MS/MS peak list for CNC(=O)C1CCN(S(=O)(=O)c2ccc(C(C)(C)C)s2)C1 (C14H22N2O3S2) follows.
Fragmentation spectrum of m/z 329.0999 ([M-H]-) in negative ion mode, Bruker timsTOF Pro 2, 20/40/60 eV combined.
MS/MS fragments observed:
dominant | 139.0585 [C8H11S-], 203.0203 [C8H11O2S2-], 329.0998 [C14H21N2O3S2-]
intermediate | 206.0101, 218.0298
minor | 233.0528, 259.0303
Collision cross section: 174.8
